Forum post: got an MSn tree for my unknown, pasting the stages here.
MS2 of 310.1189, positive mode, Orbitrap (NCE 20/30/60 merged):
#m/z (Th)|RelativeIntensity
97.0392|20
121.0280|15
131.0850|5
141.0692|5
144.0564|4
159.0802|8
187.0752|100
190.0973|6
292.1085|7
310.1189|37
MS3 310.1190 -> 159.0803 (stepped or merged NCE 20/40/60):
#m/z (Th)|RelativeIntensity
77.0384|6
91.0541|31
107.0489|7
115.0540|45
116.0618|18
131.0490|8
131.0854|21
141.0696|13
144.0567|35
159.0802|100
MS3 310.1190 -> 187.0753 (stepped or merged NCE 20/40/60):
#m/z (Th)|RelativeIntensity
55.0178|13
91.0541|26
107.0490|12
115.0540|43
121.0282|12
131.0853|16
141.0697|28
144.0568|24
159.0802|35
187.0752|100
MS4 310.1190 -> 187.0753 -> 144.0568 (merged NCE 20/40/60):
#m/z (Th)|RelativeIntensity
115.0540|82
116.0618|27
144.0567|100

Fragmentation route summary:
C17H16N3O3+ -(C6H5N3O2)-> C11H11O+
C17H16N3O3+ -(C5H5N3O)-> C12H11O2+ -(C2H3O)-> C10H8O+
1. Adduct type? [M+H]+
2. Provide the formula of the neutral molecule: C17H15N3O3
3. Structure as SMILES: O=C1CC2(CCN(C(=O)c3cnccn3)C2)Oc2ccccc21
